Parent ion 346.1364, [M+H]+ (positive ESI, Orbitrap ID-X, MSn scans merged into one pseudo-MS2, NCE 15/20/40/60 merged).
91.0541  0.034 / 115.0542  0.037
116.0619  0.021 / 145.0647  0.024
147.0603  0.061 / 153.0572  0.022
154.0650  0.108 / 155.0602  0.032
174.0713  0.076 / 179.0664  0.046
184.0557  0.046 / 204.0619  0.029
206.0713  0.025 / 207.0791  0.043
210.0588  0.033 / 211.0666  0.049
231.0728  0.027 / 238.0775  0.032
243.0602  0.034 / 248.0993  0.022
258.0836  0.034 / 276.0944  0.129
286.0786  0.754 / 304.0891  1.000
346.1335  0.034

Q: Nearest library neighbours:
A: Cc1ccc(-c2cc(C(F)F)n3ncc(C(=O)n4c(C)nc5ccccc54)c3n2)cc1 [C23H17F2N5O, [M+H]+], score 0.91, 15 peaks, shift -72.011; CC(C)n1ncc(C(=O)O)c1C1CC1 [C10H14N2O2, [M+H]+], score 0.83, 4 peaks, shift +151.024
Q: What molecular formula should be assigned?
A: C18H17F2N3O2
Q: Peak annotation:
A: 304.0891 C15H12F2N3O2+, 286.0786 C15H10F2N3O+, 276.0944 C14H12F2N3O+, 258.0836 C14H10F2N3+, 207.0791 C13H9N3+
Q: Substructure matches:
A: ester, benzene ring, pyrazole, pyrimidine
Q: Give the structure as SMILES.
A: O=C(OC(C)C)c1cnn2c(C(F)F)cc(-c3ccc(C)cc3)nc12
